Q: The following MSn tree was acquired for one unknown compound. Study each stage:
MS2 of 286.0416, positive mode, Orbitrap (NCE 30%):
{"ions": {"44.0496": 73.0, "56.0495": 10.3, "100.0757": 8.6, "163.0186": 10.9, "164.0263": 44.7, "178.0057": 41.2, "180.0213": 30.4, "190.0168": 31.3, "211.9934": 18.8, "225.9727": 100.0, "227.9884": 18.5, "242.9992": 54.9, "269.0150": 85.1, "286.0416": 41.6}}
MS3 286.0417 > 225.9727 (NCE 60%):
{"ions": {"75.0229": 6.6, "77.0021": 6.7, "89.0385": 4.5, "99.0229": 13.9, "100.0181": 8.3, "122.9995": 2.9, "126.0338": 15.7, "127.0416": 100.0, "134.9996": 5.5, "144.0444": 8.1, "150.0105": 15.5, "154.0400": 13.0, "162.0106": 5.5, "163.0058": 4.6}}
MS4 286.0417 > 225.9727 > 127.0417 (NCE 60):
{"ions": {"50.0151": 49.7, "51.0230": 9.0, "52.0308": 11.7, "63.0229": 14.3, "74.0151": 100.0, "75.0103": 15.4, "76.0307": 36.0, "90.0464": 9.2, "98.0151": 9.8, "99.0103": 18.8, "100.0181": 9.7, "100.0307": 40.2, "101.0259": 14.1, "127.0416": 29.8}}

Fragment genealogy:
C11H13ClN3O2S+ -(C2H8N2)-> C9H5ClNO2S+ -(ClO2S)-> C9H5N+
ADDUCT: [M+H]+
FORMULA: C11H12ClN3O2S
SMILES: NCCNS(=O)(=O)c1ccc(Cl)c2ccncc12
